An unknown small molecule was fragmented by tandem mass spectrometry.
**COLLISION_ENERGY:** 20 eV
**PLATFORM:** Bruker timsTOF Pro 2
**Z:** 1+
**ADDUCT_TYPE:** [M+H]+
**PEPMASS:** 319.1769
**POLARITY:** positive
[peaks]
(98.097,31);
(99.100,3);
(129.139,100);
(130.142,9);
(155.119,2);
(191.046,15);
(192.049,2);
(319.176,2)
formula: C16H22N4O3
smiles: c1(-c2ccoc2C)cc(NC(=O)N(C)C2CCN(C)CC2)no1
name: 1-methyl-3-[5-(2-methylfuran-3-yl)-1,2-oxazol-3-yl]-1-(1-methylpiperidin-4-yl)urea
